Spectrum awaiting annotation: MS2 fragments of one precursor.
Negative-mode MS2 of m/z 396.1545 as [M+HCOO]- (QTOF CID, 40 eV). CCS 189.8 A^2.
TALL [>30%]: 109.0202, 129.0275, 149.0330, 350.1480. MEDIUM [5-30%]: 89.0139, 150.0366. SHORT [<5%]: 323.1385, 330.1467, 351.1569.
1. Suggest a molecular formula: C18H20F3N3O
2. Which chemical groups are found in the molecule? amide; benzene ring; pyrazole; trifluoromethyl
3. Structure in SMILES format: C(NC(=O)c1cnn(CC(F)(F)F)c1)C1(c2ccccc2)CCCC1
4. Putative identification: N-[(1-phenylcyclopentyl)methyl]-1-(2,2,2-trifluoroethyl)-1H-pyrazole-4-carboxamide
